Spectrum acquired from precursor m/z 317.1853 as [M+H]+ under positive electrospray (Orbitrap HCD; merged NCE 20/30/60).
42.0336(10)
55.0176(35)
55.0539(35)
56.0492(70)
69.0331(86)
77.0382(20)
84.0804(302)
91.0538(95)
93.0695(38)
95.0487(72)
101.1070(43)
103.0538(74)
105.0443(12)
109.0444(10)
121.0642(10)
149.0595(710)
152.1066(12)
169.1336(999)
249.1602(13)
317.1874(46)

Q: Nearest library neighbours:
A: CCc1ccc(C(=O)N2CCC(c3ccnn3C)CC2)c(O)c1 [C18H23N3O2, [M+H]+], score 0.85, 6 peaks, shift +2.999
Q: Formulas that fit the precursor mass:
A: C15H28ClF3O (-0.2 ppm), C12H25N6O2P (+1.1 ppm), C16H26F2N2S (-1.4 ppm), C18H24N2O3 (-2.1 ppm), C10H26ClFN6O2 (-3.0 ppm); 13 CHNOPSFCl formulas within 5 ppm
Q: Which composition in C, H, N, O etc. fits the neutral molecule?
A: C18H24N2O3
Q: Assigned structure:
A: CCc1ccc(O)c(C(=O)N2CCC(NC(=O)C3CC3)CC2)c1
